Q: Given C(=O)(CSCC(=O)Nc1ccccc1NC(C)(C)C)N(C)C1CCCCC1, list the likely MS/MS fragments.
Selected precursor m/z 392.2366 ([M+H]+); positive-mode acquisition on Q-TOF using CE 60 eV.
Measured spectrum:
# Ion m/z  Relative intensity  ion
163.0332  100  C8H7N2S+
132.0687  67  C8H8N2+
131.0609  64  C8H7N2+
118.0326  44  C4H8NOS+
119.0610  21  C7H7N2+
121.0766  17  C7H9N2+
83.0857  14  C6H11+
200.1110  9  C10H18NOS+
177.0483  7  C9H9N2S+
112.1125  7  C7H14N+
165.0294  7
109.0765  5  C6H9N2+
104.0496  4  C7H6N+
205.0434  4  C10H9N2OS+
104.0165  4  C3H6NOS+
74.0599  4  C3H8NO+
